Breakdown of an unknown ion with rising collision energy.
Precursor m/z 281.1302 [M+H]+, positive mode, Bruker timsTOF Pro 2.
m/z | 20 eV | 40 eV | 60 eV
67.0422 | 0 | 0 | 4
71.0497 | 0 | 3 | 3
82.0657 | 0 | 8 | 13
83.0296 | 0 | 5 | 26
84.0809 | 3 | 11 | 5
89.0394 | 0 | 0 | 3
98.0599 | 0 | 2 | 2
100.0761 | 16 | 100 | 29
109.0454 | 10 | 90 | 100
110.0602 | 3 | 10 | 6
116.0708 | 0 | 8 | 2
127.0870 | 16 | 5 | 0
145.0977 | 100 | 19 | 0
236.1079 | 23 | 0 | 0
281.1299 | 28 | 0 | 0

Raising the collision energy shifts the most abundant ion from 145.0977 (C6H13N2O2+) to 109.0454 (C7H6F+).
FORMULA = C14H17FN2O3
SMILES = c1cc(F)cc(CC(=O)N2CCCC(O)(C(N)=O)C2)c1
NAME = 1-[2-(3-fluorophenyl)acetyl]-3-hydroxypiperidine-3-carboxamide
